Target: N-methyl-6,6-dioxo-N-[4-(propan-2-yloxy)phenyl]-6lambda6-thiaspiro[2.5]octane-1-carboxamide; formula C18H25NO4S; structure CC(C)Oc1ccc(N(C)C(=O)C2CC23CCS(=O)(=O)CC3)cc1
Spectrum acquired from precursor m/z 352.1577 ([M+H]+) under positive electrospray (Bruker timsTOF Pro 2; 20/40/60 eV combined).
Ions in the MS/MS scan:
	77.040  34
	91.055  37
	93.070  79
	109.053  37
	124.076  19
	159.048  19
	166.123  100
	352.158  80
CCS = 185.5
